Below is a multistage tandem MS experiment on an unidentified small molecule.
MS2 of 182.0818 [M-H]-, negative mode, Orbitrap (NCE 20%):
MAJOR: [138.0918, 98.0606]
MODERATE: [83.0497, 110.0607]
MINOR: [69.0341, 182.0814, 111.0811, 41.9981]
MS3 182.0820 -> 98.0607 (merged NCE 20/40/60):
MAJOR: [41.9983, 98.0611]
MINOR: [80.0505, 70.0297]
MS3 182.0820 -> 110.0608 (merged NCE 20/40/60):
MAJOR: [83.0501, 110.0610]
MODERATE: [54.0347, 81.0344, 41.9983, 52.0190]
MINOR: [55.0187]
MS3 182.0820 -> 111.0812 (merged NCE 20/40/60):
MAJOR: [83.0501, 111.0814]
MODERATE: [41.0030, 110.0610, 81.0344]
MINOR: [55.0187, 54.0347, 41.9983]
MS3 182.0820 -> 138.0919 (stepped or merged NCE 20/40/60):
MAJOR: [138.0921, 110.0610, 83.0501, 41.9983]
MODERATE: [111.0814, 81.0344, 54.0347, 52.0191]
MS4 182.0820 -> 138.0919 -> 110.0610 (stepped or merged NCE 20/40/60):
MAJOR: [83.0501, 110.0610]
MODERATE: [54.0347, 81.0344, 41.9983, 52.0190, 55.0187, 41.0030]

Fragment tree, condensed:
C9H12NO3- -(C4H4O2)-> C5H8NO-
C9H12NO3- -(C3H4O2)-> C6H8NO-
C9H12NO3- -(CO2)-> C8H12NO- -(C2H4)-> C6H8NO-
Best-fit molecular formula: C9H13NO3. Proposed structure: O=C(O)C1(C(=O)NC2CC2)CCC1.
